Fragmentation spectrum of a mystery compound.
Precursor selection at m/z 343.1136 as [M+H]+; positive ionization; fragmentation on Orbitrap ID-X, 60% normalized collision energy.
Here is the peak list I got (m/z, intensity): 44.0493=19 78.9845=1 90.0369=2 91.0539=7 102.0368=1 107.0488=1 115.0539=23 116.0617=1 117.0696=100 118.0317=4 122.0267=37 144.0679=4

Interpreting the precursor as [M+H]+ gives M = 343.1136 - 1.0073, i.e. 342.1063 Da.
41 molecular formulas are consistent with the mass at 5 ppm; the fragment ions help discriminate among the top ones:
C10H14F4N6O3 -0.1 ppm, 85%
C15H22N2O3S2 -2.5 ppm, 100%
C13H16F2N6OS -3.3 ppm, 100%
C13H13F3N6O2 +3.3 ppm, 97%
C15H19FN2O4S +4.0 ppm, 100%
Result: C15H22N2O3S2 (-2.5 ppm, RDBE 6). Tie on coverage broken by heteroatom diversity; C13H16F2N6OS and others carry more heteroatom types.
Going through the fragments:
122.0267 C3H8NO2S+, loss of C12H15NOS
117.0696 C9H9+, loss of C6H14N2O3S2
115.0539 C9H7+, loss of C6H16N2O3S2
91.0539 C7H7+, loss of C8H16N2O3S2; benzyl/tropylium
44.0493 C2H6N+, loss of C13H17NO3S2
Annotation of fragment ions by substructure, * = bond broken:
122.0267 *CN(C)S(C)(=O)=O
117.0696 *CCC(*)c1ccccc1
115.0539 *CCC(*)c1ccccc1
91.0539 *C(*)c1ccccc1
The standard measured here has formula C15H22N2O3S2 and structure CN(CC(=O)N1CCSC(c2ccccc2)CC1)S(C)(=O)=O.
